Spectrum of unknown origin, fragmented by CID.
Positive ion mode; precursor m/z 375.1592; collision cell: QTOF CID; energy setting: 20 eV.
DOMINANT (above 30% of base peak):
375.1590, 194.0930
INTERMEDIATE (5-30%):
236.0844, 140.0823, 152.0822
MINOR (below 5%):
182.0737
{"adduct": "[M+H]+", "neutral_mass": "374.1510", "precursor_ion": "C19H24ClN4O2+", "fragments": "236.0844 C13H15ClNO+; 194.0930 C9H12N3O2+; 152.0822 C7H10N3O+; 140.0823 C6H10N3O+", "formula": "C19H23ClN4O2", "rdbe": "10", "groups": "amide; benzene ring; pyrrolidine; aryl chloride", "smiles": "O=C(CCn1nc2n(c1=O)CCCC2)N1CCC(c2ccc(Cl)cc2)C1"}
